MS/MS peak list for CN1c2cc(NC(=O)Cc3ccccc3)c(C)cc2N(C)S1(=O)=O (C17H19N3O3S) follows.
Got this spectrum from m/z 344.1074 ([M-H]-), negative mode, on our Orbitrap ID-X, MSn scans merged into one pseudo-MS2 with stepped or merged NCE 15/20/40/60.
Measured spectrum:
strong (>30%): 91.0553 [C7H7-] 176.0830 280.1457 [C17H18N3O-]
medium (5-30%): 41.9983 [CNO-] 160.0880 [C9H10N3-] 161.0594 186.0672 188.0830 [C10H10N3O-]
